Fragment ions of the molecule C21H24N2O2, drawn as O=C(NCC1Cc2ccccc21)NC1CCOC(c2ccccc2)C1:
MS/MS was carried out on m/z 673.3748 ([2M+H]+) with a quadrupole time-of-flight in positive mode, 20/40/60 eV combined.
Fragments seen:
337.192;1.00 "C21H25N2O2+",
117.071;0.56 "C9H9+",
74.060;0.22 "C3H8NO+",
143.087;0.21 "C11H11+",
177.103;0.19 "C10H13N2O+",
233.130;0.11 "C13H17N2O2+",
161.097;0.07 "C11H13O+",
115.054;0.03 "C9H7+",
134.098;0.02 "C9H12N+"
CCS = 264.9
